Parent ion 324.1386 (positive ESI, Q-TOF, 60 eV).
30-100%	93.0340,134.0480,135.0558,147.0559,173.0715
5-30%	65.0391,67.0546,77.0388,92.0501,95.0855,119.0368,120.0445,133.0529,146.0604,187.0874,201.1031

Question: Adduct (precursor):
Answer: [M+H]+
Question: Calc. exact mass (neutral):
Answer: 323.1304
Question: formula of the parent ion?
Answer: C15H22N3O3S+
Question: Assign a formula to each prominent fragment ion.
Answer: 201.1031 C12H13N2O+, 173.0715 C10H9N2O+, 147.0559 C8H7N2O+, 135.0558 C7H7N2O+, 134.0480 C7H6N2O+, 120.0445 C7H6NO+, 77.0388 C6H5+, 65.0391 C5H5+
Question: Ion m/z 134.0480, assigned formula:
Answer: C7H6N2O+
Question: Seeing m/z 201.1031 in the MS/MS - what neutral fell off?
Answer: C3H9NO2S
Question: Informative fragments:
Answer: 77.0388 = phenyl
Question: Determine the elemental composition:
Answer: C15H21N3O3S
Question: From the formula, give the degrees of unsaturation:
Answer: 7
Question: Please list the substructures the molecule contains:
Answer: aniline nitrogen, sulfonamide, benzene ring, piperidine
Question: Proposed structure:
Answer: CS(=O)(=O)NCCC1CCCCN1c1nc2ccccc2o1
